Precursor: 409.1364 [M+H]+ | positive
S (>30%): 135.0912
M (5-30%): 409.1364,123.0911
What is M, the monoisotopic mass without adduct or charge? 408.1290. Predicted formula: C18H24N4O3S2. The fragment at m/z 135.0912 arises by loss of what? C10H14N2O3S2. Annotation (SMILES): CN(C)c1ccc(CNC(=O)C2CCN(S(=O)(=O)c3cccs3)CC2)cn1. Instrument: Orbitrap ID-X. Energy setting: 30% (normalized).
